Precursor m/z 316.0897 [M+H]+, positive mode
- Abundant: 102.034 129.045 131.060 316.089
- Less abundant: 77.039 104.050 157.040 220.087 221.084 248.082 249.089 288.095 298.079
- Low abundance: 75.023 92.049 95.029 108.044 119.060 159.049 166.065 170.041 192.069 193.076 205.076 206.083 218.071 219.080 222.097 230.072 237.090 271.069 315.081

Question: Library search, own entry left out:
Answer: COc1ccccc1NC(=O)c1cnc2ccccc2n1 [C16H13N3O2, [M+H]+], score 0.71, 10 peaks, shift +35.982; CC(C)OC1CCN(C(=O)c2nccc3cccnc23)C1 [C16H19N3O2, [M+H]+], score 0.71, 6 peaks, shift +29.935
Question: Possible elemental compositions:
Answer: C16H11F2N3O2 (+1.6 ppm), C19H10FN3O (+5.2 ppm), C11H17F3NO4P (-7.3 ppm), C7H14F5N3O5 (-9.3 ppm); 58 CHNOPSFCl formulas within 10 ppm
Question: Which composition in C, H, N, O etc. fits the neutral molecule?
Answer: C16H11F2N3O2
Question: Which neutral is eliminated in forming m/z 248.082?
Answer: CH2F2O
Question: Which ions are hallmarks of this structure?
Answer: 77.039 = phenyl
Question: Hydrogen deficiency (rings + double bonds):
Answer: 12
Question: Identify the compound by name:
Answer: N-[4-(difluoromethoxy)phenyl]quinoxaline-2-carboxamide
Question: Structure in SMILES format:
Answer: O=C(Nc1ccc(OC(F)F)cc1)c1cnc2ccccc2n1
Question: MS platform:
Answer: Bruker timsTOF Pro 2
Question: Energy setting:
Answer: 20/40/60 eV combined
Question: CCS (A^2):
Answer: 177.9
